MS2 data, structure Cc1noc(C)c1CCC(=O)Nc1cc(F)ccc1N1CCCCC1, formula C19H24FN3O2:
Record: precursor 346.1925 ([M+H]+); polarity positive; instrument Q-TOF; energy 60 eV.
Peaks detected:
strong (>30%): 68.0497 110.0603 137.0511
medium (5-30%): 112.0560 139.0668 162.0590 193.1140 217.1140
Ion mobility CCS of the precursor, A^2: 176.5
